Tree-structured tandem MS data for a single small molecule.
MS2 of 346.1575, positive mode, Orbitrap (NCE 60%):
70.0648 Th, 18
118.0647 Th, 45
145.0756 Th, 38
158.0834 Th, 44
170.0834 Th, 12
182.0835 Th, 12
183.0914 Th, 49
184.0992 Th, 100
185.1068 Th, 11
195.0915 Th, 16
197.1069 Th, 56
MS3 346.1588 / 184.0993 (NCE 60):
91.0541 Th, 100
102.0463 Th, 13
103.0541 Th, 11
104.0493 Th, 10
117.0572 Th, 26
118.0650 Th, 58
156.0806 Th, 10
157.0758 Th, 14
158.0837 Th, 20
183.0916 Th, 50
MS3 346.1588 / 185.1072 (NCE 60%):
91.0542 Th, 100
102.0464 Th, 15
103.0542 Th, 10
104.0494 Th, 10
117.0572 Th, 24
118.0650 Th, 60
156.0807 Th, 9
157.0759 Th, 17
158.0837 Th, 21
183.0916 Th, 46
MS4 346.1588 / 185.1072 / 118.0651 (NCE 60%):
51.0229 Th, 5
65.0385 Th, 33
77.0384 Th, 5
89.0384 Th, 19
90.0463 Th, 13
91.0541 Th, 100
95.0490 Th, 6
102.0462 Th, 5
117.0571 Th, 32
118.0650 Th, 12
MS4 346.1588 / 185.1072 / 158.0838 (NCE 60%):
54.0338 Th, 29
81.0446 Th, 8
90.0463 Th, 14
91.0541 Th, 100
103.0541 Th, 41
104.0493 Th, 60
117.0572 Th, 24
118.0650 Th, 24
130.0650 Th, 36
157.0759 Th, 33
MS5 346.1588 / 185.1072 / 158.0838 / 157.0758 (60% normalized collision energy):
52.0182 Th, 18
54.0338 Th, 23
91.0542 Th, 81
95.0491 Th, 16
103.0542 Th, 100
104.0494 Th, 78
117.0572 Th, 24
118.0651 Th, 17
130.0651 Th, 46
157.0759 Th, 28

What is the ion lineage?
C18H24N3O2S+, minus C6H12NO2S gives C12H12N2+
C18H24N3O2S+, minus C6H11NO2S gives C12H13N2+, minus C2H3 gives C10H10N2+, minus H gives C10H9N2+
- Which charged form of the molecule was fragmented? [M+H]+
- Assigned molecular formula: C18H23N3O2S
- Which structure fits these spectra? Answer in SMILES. O=S(=O)(CCC1CC1)N1CCCC1c1ncc(-c2ccccc2)[nH]1
